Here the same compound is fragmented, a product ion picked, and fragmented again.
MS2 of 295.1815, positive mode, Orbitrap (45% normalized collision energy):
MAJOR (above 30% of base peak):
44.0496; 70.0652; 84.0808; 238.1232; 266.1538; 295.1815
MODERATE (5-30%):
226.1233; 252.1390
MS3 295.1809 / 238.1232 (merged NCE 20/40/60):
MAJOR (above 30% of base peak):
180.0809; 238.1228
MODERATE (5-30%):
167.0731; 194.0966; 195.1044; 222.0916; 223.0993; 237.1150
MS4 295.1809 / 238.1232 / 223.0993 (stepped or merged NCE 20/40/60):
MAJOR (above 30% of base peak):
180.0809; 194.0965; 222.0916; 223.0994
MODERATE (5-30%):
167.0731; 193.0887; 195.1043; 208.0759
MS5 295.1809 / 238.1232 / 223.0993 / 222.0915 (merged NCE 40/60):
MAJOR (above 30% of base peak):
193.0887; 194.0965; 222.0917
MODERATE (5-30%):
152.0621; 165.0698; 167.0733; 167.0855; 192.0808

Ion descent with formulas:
C19H23N2O+, minus C3H7N gives C16H16NO+, minus CH3 gives C15H13NO+, minus H gives C15H12NO+
- Precursor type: [M+H]+
- Suggest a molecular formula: C19H22N2O
- Ontology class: Alkaloids and derivatives / Eburnan-type alkaloids
- From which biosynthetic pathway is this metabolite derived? Alkaloids; Tryptophan alkaloids; Aspidosperma type
- Top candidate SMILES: CCC12CCCN3CCc4c(n(c5ccccc45)C(=O)C1)C32
- Compound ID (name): eburnamonine
